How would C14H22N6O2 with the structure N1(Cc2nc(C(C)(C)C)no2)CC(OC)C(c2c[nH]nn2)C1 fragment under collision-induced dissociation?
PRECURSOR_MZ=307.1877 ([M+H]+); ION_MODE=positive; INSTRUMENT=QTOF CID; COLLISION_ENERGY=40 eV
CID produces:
over 30% | 181.1095
5 to 30% | 92.0502 94.0657 121.0769 122.0842 124.0764 149.0833
up to 5% | 80.0501 86.0605 109.0529 112.0762 138.0670
